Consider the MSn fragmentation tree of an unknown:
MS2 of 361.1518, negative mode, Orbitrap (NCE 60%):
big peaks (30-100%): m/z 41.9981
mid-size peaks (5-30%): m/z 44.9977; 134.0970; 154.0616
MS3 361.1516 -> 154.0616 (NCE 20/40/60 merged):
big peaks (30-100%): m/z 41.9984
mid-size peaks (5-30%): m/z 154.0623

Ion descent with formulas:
C17H21N4O5- -(C11H13NO3)-> C6H8N3O2-
What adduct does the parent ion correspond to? [M+HCOO]-. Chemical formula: C16H20N4O3. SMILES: CCc1ccc(NC(=O)NCc2cn(C)c(=O)[nH]c2=O)cc1C.
